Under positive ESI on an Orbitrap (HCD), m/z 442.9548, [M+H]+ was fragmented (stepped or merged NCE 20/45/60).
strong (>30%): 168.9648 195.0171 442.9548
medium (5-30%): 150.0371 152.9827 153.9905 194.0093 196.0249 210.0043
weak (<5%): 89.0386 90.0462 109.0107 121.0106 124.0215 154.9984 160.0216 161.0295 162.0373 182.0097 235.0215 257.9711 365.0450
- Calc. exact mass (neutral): 441.9479
- what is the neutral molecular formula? C16H15BrN2O2S3
- Contained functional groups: sulfonamide, benzene ring, thiophene, thiazole, aryl bromide
- Output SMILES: Cc1nc(-c2cc(S(=O)(=O)NCc3ccc(Br)cc3)c(C)s2)cs1
